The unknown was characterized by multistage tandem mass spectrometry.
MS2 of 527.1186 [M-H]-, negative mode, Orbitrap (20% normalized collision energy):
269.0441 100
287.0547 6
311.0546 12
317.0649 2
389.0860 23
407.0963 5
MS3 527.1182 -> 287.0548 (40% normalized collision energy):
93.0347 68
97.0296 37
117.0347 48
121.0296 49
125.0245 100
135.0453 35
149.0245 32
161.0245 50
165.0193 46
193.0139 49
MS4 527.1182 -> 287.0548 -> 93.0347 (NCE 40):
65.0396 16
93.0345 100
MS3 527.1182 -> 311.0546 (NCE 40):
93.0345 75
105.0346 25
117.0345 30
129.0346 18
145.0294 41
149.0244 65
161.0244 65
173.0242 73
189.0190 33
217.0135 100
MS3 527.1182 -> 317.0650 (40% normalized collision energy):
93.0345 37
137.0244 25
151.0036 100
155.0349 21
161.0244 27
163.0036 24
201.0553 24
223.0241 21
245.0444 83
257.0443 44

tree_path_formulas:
C26H23O12- -(C11H12O6)-> C15H11O6- -(C9H6O5)-> C6H5O-
C26H23O12- -(C9H12O6)-> C17H11O6-
C26H23O12- -(C10H10O5)-> C16H13O7-
Question: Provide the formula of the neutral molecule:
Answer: C26H24O12
Question: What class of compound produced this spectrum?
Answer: Carbohydrates and carbohydrate conjugates
Question: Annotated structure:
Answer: O=C(OC1C(c2c(O)cc(O)c(C(=O)c3ccc(O)cc3)c2O)OC(CO)C(O)C1O)c1ccc(O)cc1
Question: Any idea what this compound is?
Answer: 3-[2-O-(4-Hydroxybenzoyl)-beta-D-glucopyranosyl]-2,4,4',6-tetrahydroxybenzophenone
